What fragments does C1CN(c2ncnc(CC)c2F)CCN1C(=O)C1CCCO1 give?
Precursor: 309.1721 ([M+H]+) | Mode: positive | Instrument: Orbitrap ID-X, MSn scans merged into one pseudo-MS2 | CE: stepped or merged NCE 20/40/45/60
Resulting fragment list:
strong (>30%): 71.0490 [C4H7O+] 98.0599 [C5H8NO+] 309.1741
medium (5-30%): 70.0649 [C4H8N+] 141.0821 142.0774 [C6H9FN3+] 168.0933 [C8H11FN3+] 211.1358 [C10H16FN4+]
